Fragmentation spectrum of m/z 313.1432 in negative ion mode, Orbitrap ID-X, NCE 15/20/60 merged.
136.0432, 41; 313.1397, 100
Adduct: [M+Cl]-
Formula: C14H22N4O2
